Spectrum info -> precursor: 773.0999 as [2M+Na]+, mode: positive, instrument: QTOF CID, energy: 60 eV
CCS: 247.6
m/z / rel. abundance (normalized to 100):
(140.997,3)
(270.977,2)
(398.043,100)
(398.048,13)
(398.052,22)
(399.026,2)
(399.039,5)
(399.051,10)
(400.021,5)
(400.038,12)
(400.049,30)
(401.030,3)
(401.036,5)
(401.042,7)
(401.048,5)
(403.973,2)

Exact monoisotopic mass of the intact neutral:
375.0543
Proposed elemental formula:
C15H18ClNO6S
Putative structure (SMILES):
c1(OC)ccc(Cl)cc1C(=O)OCC(=O)N(C)C1CCS(=O)(=O)C1
Identity:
[(1,1-dioxo-1lambda6-thiolan-3-yl)(methyl)carbamoyl]methyl 5-chloro-2-methoxybenzoate
